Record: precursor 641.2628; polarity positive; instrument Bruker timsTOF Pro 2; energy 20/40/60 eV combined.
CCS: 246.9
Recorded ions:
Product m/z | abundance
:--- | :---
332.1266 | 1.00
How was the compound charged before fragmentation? [2M+Na]+. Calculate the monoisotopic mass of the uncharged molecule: 309.1365. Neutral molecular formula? C19H19NO3. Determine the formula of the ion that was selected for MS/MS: C38H38N2NaO6+. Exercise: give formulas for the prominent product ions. 332.1266 C19H19NNaO3+.
